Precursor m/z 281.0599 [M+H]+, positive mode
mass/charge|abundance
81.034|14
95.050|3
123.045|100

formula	C12H12N2O4S
fragments	123.045 C7H7O2+, 81.034 C5H5O+
smiles	Cc1cc(C(=O)NCc2nc(C(=O)O)cs2)c(C)o1
instrument	Bruker timsTOF Pro 2
collision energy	40 eV
ccs	163.2
